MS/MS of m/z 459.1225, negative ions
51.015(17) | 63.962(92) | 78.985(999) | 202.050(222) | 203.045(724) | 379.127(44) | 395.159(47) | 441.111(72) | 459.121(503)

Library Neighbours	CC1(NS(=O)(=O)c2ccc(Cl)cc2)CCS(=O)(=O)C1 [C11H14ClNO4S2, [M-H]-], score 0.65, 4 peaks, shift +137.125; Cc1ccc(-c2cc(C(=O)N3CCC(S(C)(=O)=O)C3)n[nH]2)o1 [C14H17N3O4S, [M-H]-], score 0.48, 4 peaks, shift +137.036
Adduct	[M-H]-
Neutral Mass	460.1304
Candidate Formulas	C18H28F3O6PS (+0.3 ppm), C22H24N2O7S (-1.4 ppm), C13H23F6N4O5P (-2.7 ppm), C15H21F5N6O3S (-4.0 ppm); 175 CHNOPSFCl formulas within 5 ppm
Formula	C22H24N2O7S
Fragments	441.111 C22H21N2O6S-, 379.127 C21H19N2O5-, 203.045 C10H7N2O3-, 202.050 C11H8NO3-, 78.985 CH3O2S-, 63.962 O2S-
Smiles	CCOc1cc(C(CS(C)(=O)=O)N2C(=O)c3cccc(NC(C)=O)c3C2=O)ccc1OC
Name	Apremilast
Instrument	Orbitrap ID-X
Collision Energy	NCE 20%
